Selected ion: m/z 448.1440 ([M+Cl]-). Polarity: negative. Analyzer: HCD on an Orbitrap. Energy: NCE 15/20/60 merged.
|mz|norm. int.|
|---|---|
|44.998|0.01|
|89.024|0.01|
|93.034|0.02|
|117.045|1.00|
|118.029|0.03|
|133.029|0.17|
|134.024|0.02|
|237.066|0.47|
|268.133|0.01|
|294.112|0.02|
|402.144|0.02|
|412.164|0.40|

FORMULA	C25H23N3O3
SMILES	CCc1cccc(C)c1NC(=O)COc1ccccc1C(=O)Nc1ccc(C#N)cc1
